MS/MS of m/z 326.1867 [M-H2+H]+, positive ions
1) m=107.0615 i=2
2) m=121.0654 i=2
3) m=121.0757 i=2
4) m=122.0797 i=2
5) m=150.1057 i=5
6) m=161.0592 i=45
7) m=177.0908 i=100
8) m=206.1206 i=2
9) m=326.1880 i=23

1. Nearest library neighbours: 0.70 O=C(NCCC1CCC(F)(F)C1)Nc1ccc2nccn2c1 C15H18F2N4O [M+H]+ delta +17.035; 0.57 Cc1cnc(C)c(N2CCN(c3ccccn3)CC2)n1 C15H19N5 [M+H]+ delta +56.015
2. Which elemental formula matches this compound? C19H25N3O2
3. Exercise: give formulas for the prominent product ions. 177.0908 C11H13O2+; 161.0592 C10H9O2+; 150.1057 C10H14O+
4. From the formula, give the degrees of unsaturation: 9
5. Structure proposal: COc1ccc2c(c1)OCCCC2NCc1cccnc1N(C)C
6. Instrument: Bruker timsTOF Pro 2
7. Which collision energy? 20 eV
8. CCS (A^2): 170.1
